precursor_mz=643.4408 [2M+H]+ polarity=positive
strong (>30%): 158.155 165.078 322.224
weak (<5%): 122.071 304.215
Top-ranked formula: C16H27N5O2. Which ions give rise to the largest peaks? 322.224 C16H28N5O2+, 165.078 C7H9N4O+, 158.155 C9H20NO+. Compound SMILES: CC(O)CN(C(=O)NCc1nnc2n1CCC2)C1CCCCC1. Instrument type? Bruker timsTOF Pro 2. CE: stepped 20/40/60 eV. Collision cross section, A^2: 241.8.
